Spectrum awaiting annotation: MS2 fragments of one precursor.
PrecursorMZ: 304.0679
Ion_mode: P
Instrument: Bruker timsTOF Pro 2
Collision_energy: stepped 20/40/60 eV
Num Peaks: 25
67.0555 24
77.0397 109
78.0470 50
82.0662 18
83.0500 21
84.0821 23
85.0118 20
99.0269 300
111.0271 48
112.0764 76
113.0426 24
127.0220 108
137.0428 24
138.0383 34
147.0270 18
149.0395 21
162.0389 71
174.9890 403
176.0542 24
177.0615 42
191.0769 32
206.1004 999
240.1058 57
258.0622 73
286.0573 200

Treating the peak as [M+H]+ leaves a neutral of 304.0679 - 1.0073 = 303.0606 Da.
Candidates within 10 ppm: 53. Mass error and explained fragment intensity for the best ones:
C12H15ClFN3OS -0.7 ppm, 61%
C12H17NO4S2 +2.4 ppm, 74%
C14H19Cl2NS -3.0 ppm, 52%
C10H14FN5OS2 -5.8 ppm, 57%
Anyone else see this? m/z 258.0622 fits C11H16NO2S2+ from C12H17NO4S2 but nothing from C12H15ClFN3OS.
Assigned: C12H17NO4S2; ppm error +2.4; rings + double bonds 5.
Can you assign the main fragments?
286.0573 C12H16NO3S2+, loss of water (H2O)
174.9890 C6H7O2S2+, loss of C6H11NO2
112.0764 C6H10NO+, loss of C6H8O3S2
99.0269 C5H7S+, loss of C7H11NO4S
77.0397 C6H5+, loss of C6H13NO4S2
Fragments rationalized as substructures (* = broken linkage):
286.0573 *C(=O)C1CN(S(=O)(=O)c2ccc(CC)s2)CC1C
174.9890 *S(=O)(=O)c1ccc(CC)s1
112.0764 *C(=O)C1CN(*)CC1C
99.0269 *Cc1ccc(*)s1
All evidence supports C12H17NO4S2 with the connectivity s1c(CC)ccc1S(=O)(=O)N1CC(C)C(C(=O)O)C1.
